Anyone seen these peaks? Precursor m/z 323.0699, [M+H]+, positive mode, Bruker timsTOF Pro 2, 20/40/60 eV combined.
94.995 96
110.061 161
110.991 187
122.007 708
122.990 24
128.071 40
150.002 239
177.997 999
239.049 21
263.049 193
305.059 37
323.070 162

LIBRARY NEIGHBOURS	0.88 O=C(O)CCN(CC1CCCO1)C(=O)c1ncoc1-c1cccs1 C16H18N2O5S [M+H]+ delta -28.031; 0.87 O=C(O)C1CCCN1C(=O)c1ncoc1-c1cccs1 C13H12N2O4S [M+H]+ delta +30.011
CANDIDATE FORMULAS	C14H14N2O5S (+0.9 ppm), C14H11FN2O6 (+7.8 ppm), C10H20ClFO6S (-8.4 ppm); 97 CHNOPSFCl formulas within 10 ppm
FORMULA	C14H14N2O5S
NAME	2-{4-[5-(thiophen-2-yl)-1,3-oxazole-4-carbonyl]morpholin-2-yl}acetic acid
SMILES	O=C(O)CC1CN(C(=O)c2ncoc2-c2cccs2)CCO1
